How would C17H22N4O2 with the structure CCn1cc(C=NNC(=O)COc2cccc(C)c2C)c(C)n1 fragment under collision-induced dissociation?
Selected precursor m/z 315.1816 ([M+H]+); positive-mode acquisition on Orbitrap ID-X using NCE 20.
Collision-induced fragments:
315.182 / 1.00 C17H23N4O2+; 297.171 / 0.32 C17H21N4O+; 243.149 / 0.04; 215.154 / 0.02; 194.116 / 0.17 C9H14N4O+; 193.108 / 0.26 C9H13N4O+; 178.086 / 0.06 C10H12NO2+; 165.114 / 0.58 C8H13N4+; 163.087 / 0.09 C9H11N2O+; 163.075 / 0.04; 162.091 / 0.02 C10H12NO+; 160.076 / 0.10 C10H10NO+; 153.113 / 0.27 C7H13N4+; 138.103 / 0.09 C7H12N3+; 136.087 / 0.13 C7H10N3+; 135.080 / 0.11 C9H11O+; 111.092 / 0.05 C6H11N2+
